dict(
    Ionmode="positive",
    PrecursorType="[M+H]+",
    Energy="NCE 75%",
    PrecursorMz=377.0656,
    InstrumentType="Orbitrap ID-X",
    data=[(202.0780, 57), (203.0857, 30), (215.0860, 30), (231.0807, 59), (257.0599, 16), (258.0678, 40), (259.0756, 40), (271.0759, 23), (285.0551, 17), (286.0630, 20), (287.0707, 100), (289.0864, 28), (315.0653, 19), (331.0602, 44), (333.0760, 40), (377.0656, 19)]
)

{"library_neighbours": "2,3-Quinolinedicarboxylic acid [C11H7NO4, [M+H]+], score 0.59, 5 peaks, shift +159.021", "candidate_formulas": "C21H12O7 (+0.1 ppm), C16H19Cl2FN2OS (+1.1 ppm), C10H17FN2O10S (-1.3 ppm), C11H13FN6O6S (-4.8 ppm); 90 CHNOPSFCl formulas within 5 ppm", "formula": "C21H12O7", "precursor_ion": "C21H13O7+", "fragments": "333.0760 C20H13O5+, 331.0602 C20H11O5+, 287.0707 C19H11O3+, 259.0756 C18H11O2+, 258.0678 C18H10O2+", "class": "1-benzopyrans", "smiles": "O=C(O)c1ccc2c(c1)C1(OC2=O)c2ccc(O)cc2Oc2cc(O)ccc21", "name": "6-Carboxyfluorescein"}
